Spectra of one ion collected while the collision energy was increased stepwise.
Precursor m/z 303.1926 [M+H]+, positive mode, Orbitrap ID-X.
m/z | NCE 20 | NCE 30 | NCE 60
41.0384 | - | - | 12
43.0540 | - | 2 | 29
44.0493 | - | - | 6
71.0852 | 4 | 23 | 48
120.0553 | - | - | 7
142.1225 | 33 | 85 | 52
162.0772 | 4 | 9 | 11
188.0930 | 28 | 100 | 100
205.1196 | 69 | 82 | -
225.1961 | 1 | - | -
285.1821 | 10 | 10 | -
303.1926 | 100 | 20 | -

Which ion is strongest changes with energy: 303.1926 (C15H23N6O+) at the low end, 188.0930 (C9H10N5+) at the high end.
Fragments	285.1821 C15H21N6+; 205.1196 C9H13N6+; 188.0930 C9H10N5+; 162.0772 C7H8N5+; 142.1225 C8H16NO+; 71.0852 C5H11+; 43.0540 C3H7+; 41.0384 C3H5+
Formula	C15H22N6O
Smiles	CCC(CC)C(=O)NCCNc1ccc(-n2cccn2)nn1
